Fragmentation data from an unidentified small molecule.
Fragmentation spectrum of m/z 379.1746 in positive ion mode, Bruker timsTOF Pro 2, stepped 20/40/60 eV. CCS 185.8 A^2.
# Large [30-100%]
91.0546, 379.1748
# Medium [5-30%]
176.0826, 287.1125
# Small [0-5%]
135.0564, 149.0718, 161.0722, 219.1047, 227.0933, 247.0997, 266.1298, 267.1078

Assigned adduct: [M+H]+. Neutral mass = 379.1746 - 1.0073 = 378.1673 Da.
Mass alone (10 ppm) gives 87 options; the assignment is C19H21F3N4O, error +1.5 ppm, RDBE 10.
Assigned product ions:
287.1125 C12H14F3N4O+, loss of toluene (C7H8)
267.1078 C12H13F2N4O+, loss of C7H9F
176.0826 C9H10N3O+, loss of C10H12F3N
149.0718 C8H9N2O+, loss of C11H13F3N2
91.0546 C7H7+, loss of C12H15F3N4O; benzyl/tropylium
Fragment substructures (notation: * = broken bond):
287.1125 *N(CCC(F)(F)F)Cc1nc(N)c2c(C)c(C)oc2n1
176.0826 *Cc1nc(N)c2c(C)c(C)oc2n1
149.0718 *c1nc(*)c2c(C)c(C)oc2n1
91.0546 *Cc1ccccc1
Match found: C19H21F3N4O / Cc1oc2nc(CN(CCC(F)(F)F)Cc3ccccc3)nc(N)c2c1C
